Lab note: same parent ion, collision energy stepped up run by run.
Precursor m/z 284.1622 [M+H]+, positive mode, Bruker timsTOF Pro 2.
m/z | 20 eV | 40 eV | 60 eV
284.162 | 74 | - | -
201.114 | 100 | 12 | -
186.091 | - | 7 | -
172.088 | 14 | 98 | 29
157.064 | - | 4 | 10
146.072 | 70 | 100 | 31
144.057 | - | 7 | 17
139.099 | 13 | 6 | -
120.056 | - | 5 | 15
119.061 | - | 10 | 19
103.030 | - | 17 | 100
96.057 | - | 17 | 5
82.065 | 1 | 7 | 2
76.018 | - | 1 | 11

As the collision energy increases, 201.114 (C11H13N4+) gives way to 103.030 (C6H3N2+) as the dominant ion.
Q: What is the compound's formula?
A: C14H17N7
Q: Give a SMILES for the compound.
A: Cc1nc(CN2CCN(c3ccc(C#N)cn3)CC2)n[nH]1
